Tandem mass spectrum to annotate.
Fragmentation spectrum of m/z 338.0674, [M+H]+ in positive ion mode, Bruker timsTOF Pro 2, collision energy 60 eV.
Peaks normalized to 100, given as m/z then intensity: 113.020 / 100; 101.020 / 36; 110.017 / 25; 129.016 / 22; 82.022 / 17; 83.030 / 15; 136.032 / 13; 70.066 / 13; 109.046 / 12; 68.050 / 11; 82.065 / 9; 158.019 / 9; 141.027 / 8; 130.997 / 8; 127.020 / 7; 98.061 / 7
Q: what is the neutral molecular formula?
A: C13H14F3NO4S
Q: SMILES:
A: O=S(=O)(c1cc(F)ccc1OC(F)F)N1CCOCC12CC2
Q: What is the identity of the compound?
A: 4-[2-(difluoromethoxy)-5-fluorobenzenesulfonyl]-7-oxa-4-azaspiro[2.5]octane
